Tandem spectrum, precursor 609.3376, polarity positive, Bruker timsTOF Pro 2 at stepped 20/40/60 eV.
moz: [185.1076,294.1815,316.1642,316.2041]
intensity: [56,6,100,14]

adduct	[2M+Na]+
formula	C15H23N3O3
smiles	C1COCCC1C(N)C(=O)Nc1cncc(OCCC)c1
